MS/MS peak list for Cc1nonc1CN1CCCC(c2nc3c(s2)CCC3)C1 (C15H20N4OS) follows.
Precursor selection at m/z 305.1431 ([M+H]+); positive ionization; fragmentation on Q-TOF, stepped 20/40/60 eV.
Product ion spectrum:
83.0617	54
96.0816	25
99.0269	25
109.0767	29
138.0381	58
140.0827	40
152.0536	487
178.0692	129
192.0850	24
221.1117	932
248.1224	178
305.1447	999
